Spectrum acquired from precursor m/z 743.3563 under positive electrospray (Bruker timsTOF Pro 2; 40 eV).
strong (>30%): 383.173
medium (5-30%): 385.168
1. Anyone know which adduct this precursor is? [2M+Na]+
2. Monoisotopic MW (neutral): 360.1831
3. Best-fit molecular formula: C15H28N4O4S
